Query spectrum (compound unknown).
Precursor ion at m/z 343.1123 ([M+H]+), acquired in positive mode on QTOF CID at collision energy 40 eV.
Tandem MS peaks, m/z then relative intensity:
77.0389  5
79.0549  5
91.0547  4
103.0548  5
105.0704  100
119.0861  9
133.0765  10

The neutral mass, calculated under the [M+H]+ assumption, is 343.1123 - 1.0073 = 342.1050 Da.
Of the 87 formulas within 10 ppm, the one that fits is C18H18N2O3S (+3.5 ppm, RDBE 11).
Consistent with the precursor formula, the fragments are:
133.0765 C8H9N2+, loss of C10H10O3S
105.0704 C8H9+, loss of C10H10N2O3S
103.0548 C8H7+, loss of C10H12N2O3S
91.0547 C7H7+, loss of C11H12N2O3S; benzyl/tropylium
79.0549 C6H7+, loss of C12H12N2O3S
77.0389 C6H5+, loss of C12H14N2O3S; phenyl
Annotated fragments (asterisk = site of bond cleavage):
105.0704 *Cc1cccc(C)c1
103.0548 *Cc1cccc(C)c1
Top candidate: 3-(3-methylphenyl)-5-{[(3-methylphenyl)methanesulfonyl]methyl}-1,2,4-oxadiazole, C18H18N2O3S, SMILES Cc1cccc(CS(=O)(=O)Cc2nc(-c3cccc(C)c3)no2)c1
